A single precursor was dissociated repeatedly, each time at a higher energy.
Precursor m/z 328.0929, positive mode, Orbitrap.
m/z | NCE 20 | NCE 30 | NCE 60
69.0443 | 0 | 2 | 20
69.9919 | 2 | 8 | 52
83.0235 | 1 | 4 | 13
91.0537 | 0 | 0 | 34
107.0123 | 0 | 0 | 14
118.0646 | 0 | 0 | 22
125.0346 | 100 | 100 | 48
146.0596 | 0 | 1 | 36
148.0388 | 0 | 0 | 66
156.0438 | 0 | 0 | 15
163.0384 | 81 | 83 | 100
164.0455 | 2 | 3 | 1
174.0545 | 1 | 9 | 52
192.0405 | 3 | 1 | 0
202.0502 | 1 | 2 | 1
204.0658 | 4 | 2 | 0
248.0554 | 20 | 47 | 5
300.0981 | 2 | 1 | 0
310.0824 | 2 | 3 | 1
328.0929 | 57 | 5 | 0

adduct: [M+H]+
fragments: 174.0545 C10H8NO2+, 156.0438 C10H6NO+, 148.0388 C8H6NO2+, 146.0596 C9H8NO+, 125.0346 C5H5N2O2+, 107.0123 C6H3O2+, 91.0537 C7H7+, 83.0235 C3H3N2O+
formula: C16H13N3O5
smiles: O=C(Nc1cc(C)on1)c1cc(-c2ccc3c(c2)OCCO3)on1
